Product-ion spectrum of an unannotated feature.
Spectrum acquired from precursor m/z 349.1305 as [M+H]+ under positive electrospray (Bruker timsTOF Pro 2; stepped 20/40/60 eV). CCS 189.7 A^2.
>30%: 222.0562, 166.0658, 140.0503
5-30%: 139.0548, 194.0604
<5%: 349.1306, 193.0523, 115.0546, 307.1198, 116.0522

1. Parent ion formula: C19H17N4O3+
2. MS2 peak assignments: 222.0562 C14H8NO2+, 166.0658 C12H8N+, 139.0548 C11H7+
3. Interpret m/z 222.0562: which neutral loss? C5H9N3O
4. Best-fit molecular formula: C19H16N4O3
5. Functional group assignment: amide; nitrile; benzene ring
6. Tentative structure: Cc1nc(CN(C)C(=O)c2cccc(Oc3ccc(C#N)cc3)c2)no1
